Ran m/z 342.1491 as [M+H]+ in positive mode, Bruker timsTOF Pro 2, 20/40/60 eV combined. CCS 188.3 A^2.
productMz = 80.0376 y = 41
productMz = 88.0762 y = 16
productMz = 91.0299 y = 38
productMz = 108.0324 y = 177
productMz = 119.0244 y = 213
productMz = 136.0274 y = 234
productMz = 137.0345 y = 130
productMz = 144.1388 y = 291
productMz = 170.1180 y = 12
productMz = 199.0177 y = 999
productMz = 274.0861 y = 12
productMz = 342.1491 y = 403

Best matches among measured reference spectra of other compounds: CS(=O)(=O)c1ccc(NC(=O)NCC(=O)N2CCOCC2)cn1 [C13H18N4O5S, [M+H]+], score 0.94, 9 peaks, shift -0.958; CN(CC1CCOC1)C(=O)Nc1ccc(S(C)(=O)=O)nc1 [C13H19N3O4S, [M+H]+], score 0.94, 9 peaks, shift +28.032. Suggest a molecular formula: C15H23N3O4S. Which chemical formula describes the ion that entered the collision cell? C15H24N3O4S+. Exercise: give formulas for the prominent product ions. 144.1388 C8H18NO+; 119.0244 C6H3N2O+; 108.0324 C5H4N2O+. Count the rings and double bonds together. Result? 6. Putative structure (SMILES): S(C)(=O)(=O)c1ccc(NC(=O)N2CCCOC(C(C)C)C2)cn1.
